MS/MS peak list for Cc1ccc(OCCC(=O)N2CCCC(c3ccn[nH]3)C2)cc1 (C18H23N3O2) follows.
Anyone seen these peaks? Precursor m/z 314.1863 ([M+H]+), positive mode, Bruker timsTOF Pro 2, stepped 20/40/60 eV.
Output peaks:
MAJOR [>30%]: m/z 314.187	152.119	206.130
MODERATE [5-30%]: m/z 188.119	91.055	135.093	123.093	81.046	150.103	83.061
MINOR [<5%]: m/z 178.099	161.072	133.077	93.071	146.072	163.076	107.061
CCS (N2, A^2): 166.3
